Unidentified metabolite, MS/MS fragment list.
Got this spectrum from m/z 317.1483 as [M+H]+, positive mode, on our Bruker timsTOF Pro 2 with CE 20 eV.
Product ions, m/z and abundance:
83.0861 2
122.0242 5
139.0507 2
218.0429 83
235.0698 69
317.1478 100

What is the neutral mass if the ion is [M+H]+? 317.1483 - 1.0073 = 316.1410 Da.
Formula: C15H19F3N2O2, +3.7 ppm, RDBE 6 (one of 44 candidates at 10 ppm).
Diagnostic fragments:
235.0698 C9H10F3N2O2+, loss of C6H10
218.0429 C9H7F3NO2+, loss of C6H13N
122.0242 C6H4NO2+, loss of C9H16F3N
Structural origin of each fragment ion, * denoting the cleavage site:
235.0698 *NC(=O)c1cccnc1OC(C)C(F)(F)F
218.0429 *C(=O)c1cccnc1OC(C)C(F)(F)F
122.0242 *Oc1ncccc1C(*)=O
In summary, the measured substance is CC(Oc1ncccc1C(=O)NCC1(C)CCC1)C(F)(F)F, of composition C15H19F3N2O2.
